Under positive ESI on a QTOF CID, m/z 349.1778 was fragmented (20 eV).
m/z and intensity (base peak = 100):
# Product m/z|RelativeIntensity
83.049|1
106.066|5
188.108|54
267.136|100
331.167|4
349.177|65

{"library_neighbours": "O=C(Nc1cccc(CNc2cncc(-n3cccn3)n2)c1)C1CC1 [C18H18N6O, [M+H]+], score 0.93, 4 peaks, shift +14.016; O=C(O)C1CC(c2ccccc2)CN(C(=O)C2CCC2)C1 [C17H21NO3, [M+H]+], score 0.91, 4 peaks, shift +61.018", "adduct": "[M+H]+", "neutral_mass": "348.1699", "formula": "C19H20N6O", "neutral_losses": "H2O (water) to 331.167", "smiles": "O=C(Nc1cccc(CNc2cncc(-n3cccn3)n2)c1)C1CCC1", "name": "N-[3-({[6-(1H-pyrazol-1-yl)pyrazin-2-yl]amino}methyl)phenyl]cyclobutanecarboxamide"}
